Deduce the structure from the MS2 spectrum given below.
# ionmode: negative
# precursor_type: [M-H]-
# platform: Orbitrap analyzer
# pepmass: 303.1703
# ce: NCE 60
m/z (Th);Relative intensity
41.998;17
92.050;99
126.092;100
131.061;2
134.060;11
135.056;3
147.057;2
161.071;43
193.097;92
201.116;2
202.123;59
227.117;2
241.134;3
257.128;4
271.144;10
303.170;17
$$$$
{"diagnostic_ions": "41.998 = cyanate", "formula": "C17H24N2O3", "rdbe": "7", "groups": "amide, methoxy, benzene ring", "smiles": "COCCNC(=O)c1cccc(NC(=O)C2CCCCC2)c1"}
